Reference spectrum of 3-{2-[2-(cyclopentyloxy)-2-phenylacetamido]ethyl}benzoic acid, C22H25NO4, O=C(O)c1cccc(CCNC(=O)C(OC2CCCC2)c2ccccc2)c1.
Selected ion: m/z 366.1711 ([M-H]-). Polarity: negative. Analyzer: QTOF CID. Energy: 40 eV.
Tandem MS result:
**dominant [> 30 %]** 91.0555 [C7H7-]	105.0351 [C7H5O-]	132.0452 [C8H6NO-]	146.0609 [C9H8NO-]	150.0558 [C8H8NO2-]	190.0499 [C10H8NO3-]	236.1084 [C16H14NO-]
**intermediate [5–30 %]** 77.0396 [C6H5-]	97.0661 [C6H9O-]	107.0504 [C7H7O-]	131.0375 [C8H5NO-]	148.0765 [C9H10NO-]	167.0851	181.1020	193.0649	193.1025	210.0950	235.0997	254.1187 [C16H16NO2-]	366.1711 [C22H24NO4-]
Collision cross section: 192.2
